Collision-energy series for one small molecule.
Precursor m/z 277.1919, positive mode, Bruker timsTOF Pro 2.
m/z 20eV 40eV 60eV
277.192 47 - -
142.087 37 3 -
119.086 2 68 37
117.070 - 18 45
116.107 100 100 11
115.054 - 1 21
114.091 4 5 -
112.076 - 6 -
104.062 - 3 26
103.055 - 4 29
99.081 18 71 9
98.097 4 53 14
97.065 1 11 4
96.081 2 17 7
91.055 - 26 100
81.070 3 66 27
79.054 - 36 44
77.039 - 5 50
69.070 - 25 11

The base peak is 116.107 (C6H14NO+) when the collision energy is low and 91.055 (C7H7+) when it is high.
How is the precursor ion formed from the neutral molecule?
[M+H]+
MS2 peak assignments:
142.087 C7H12NO2+; 119.086 C9H11+; 117.070 C9H9+; 116.107 C6H14NO+; 115.054 C9H7+; 104.062 C8H8+; 103.055 C8H7+; 99.081 C6H11O+
Molecular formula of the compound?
C16H24N2O2
Proposed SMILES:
Cc1cccc(CCNC(=O)N2CCC(CCO)C2)c1
State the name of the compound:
3-(2-hydroxyethyl)-N-[2-(3-methylphenyl)ethyl]pyrrolidine-1-carboxamide
